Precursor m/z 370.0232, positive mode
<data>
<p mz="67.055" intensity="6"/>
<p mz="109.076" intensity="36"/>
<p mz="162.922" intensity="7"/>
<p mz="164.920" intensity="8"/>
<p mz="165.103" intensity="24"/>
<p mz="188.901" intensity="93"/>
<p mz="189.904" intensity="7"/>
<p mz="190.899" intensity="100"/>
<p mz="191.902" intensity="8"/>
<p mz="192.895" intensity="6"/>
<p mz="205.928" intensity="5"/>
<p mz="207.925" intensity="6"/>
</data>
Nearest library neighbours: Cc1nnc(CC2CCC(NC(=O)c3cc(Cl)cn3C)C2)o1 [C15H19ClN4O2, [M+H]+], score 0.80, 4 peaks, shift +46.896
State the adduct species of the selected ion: [M+H]+
Assigned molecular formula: C14H16BrN3O2S
Give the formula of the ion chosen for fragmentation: C14H17BrN3O2S+
Top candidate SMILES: c1(C2(NC(=O)c3csc(Br)c3)CCCC2)noc(CC)n1
Structure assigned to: 5-bromo-N-[1-(5-ethyl-1,2,4-oxadiazol-3-yl)cyclopentyl]thiophene-3-carboxamide
Instrument: Bruker timsTOF Pro 2
CE: 40 eV
Collision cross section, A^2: 177.2
